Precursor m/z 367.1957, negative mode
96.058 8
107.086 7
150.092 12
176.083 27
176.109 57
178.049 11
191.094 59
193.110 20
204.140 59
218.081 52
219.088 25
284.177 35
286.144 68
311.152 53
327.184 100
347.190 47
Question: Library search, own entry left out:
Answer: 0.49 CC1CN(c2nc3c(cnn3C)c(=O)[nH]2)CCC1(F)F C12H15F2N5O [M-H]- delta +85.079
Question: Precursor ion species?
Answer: [M-H]-
Question: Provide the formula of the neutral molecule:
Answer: C18H26F2N4O2
Question: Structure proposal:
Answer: CC1CC(NC(=O)C2CC(F)(F)CCC2(C)C)C(=O)N1c1cnn(C)c1
Question: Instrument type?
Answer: Bruker timsTOF Pro 2
Question: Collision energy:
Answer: 40 eV
Question: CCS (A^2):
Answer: 191.8
